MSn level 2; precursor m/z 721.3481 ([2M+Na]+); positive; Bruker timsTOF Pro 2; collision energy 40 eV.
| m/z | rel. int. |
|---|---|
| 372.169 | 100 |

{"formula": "C21H23N3O2"}
